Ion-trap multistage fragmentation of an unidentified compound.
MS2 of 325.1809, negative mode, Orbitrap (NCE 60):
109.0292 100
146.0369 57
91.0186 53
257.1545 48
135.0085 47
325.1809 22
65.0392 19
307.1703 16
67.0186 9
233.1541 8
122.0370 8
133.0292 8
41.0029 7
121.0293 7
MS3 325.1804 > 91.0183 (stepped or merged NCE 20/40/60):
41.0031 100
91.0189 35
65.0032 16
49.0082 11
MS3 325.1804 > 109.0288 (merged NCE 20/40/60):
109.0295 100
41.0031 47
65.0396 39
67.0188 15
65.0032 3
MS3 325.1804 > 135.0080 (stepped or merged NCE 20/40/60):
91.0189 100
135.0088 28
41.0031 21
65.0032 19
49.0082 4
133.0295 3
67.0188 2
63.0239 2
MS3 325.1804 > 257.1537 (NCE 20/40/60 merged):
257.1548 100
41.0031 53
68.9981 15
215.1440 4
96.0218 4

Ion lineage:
C21H25O3- -(C15H22O2)-> C6H3O-
C21H25O3- -(C15H20O)-> C6H5O2-
C21H25O3- -(C14H22)-> C7H3O3-
ADDUCT	[M-H]-
FORMULA	C21H26O3
CLASS	Organic oxygen compounds / Organooxygen compounds
NAME	Malabaricone a
SMILES	O=C(CCCCCCCCc1ccccc1)c1c(O)cccc1O
MAIN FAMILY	Myristicaceae
